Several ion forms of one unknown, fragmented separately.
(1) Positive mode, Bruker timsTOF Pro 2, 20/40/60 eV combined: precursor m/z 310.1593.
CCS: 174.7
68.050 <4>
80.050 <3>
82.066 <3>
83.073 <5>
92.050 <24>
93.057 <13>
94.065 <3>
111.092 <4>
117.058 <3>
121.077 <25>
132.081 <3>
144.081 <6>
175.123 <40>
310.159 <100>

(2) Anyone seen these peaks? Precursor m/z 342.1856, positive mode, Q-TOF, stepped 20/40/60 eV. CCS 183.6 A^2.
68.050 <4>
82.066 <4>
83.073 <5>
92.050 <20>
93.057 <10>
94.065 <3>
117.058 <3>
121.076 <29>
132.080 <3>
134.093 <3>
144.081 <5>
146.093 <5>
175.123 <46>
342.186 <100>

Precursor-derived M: 341.1782 from 310.1593 as [M+H-CH3OH]+; 341.1783 from 342.1856 as [M+H]+.
formula: C16H27N3O3S
fragments: from the [M+H]+ precursor, 175.123 C11H15N2+; 144.081 C10H10N+; 121.076 C7H9N2+; 93.057 C6H7N+; 92.050 C6H6N+
smiles: CCC(COC)S(=O)(=O)NC1CCN(Cc2ccccn2)CC1
name: 1-methoxy-N-{1-[(pyridin-2-yl)methyl]piperidin-4-yl}butane-2-sulfonamide
